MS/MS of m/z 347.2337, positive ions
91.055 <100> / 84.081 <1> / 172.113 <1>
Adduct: [M+H]+
Neutral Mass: 346.2256
Formula: C20H30N2O3
Precursor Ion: C20H31N2O3+
Fragments: 91.055 C7H7+
Groups: amide, alcohol, tertiary amine, benzene ring, pyrrolidine
Smiles: CN(CC1(O)CCN(Cc2ccccc2)C1)C(=O)C1(O)CC(C)(C)C1
Instrument: Bruker timsTOF Pro 2
Collision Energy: 60 eV
Ccs: 188.6
